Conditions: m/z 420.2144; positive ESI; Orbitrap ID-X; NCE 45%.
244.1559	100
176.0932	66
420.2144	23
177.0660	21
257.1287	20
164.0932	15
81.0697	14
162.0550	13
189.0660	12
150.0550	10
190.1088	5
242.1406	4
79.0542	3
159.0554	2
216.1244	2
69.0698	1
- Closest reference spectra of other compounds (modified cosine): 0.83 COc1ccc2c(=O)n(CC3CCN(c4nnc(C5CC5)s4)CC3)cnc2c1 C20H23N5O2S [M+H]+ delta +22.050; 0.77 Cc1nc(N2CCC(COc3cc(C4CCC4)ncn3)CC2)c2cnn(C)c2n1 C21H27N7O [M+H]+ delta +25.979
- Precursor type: [M+H]+
- Candidate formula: C22H25N7O2
- Which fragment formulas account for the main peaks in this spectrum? 244.1559 C13H18N5+, 177.0660 C9H9N2O2+, 176.0932 C8H10N5+
- Structural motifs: methoxy, benzene ring, piperidine, pyrimidine
- 2D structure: c1(OC)ccc2c(=O)n(CC3CCN(c4c(C)c(C)nc5ncnn45)CC3)cnc2c1
